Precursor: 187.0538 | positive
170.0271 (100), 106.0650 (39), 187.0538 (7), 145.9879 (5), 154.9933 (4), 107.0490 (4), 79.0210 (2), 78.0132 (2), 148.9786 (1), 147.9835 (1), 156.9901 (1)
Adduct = [M+H]+
Formula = C7H10N2O2S
Precursor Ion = C7H11N2O2S+
Fragments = 170.0271 C7H8NO2S+, 106.0650 C7H8N+
Smiles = NCc1ccc(S(N)(=O)=O)cc1
Name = mafenide
Instrument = Orbitrap ID-X
Collision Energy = 15% (normalized)
